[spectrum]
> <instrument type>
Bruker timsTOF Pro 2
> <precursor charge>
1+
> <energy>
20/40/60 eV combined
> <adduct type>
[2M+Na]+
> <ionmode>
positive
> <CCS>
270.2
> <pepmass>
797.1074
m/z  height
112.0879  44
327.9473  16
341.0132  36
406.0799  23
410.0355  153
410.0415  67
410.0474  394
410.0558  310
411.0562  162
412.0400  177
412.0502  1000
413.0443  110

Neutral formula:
C18H18BrN3O2
Which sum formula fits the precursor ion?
C36H36Br2N6NaO4+
Peak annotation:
410.0474 C18H18BrN3NaO2+
Suggested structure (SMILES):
CCCn1c(NC(=O)c2cc(OC)ccc2Br)nc2ccccc21
What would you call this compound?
2-bromo-5-methoxy-N-(1-propyl-1H-1,3-benzodiazol-2-yl)benzamide
